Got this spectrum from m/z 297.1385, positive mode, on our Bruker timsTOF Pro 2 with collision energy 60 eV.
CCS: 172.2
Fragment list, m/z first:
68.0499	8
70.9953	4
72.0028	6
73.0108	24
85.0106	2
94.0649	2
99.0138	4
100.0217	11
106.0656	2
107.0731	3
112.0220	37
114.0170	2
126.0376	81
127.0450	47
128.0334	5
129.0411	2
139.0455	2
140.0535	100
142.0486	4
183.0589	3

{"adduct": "[M+H]+", "neutral_mass": "296.1307", "precursor_ion": "C13H21N4O2S+", "formula": "C13H20N4O2S", "smiles": "CCN1CN(C(=O)NCC(C)c2nc(C)cs2)CC1=O"}
